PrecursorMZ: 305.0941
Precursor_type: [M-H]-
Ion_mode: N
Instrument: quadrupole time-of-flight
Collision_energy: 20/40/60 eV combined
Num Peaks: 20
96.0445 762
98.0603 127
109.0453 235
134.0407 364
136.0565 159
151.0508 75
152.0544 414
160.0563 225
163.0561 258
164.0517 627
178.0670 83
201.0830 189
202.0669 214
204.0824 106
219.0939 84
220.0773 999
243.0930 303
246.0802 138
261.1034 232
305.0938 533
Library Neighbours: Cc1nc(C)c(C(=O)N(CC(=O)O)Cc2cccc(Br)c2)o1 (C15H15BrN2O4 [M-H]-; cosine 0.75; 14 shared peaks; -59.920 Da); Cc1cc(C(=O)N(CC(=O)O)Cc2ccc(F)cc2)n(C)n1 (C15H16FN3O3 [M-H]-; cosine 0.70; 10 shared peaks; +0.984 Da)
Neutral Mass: 306.1016
Formula: C15H15FN2O4
Rdbe: 9
Groups: carboxylic acid, amide, benzene ring, aryl fluoride
Smiles: Cc1nc(C)c(C(=O)N(CC(=O)O)Cc2ccc(F)cc2)o1
